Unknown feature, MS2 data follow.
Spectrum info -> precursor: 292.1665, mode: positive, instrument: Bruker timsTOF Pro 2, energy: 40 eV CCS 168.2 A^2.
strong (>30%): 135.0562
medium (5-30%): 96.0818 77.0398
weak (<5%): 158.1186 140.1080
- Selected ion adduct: [M+H]+
- Monoisotopic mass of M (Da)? 291.1583
- Elemental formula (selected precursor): C15H22N3O3+
- Provide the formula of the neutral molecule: C15H21N3O3
- Annotated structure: C1CC1c1cc(C(=O)N2CCCC(CCC(=O)O)C2)n[nH]1
